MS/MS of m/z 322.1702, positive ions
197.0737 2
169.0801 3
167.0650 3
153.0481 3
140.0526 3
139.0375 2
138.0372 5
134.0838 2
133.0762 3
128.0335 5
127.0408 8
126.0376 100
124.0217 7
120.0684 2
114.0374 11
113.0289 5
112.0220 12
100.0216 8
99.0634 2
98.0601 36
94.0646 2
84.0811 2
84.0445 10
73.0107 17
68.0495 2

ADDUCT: [M+H]+
CANDIDATE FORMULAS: C15H23N5OS (+1.8 ppm), C10H18F3N9 (-2.5 ppm), C12H21F6N3 (-3.2 ppm), C7H22ClF2N9O (+7.9 ppm); 25 CHNOPSFCl formulas within 10 ppm
FORMULA: C15H23N5OS
FRAGMENTS: 138.0372 C7H8NS+; 126.0376 C6H8NS+; 124.0217 C6H6NS+; 114.0374 C5H8NS+; 112.0220 C5H6NS+; 100.0216 C4H6NS+; 98.0601 C5H8NO+; 84.0445 C4H6NO+
GROUPS: tertiary amine, morpholine, thiazole
SMILES: C(C(C)C)n1ncnc1CN1CCOC(c2nc(C)cs2)C1
INSTRUMENT: Bruker timsTOF Pro 2
COLLISION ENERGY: 60 eV
CCS: 171.7
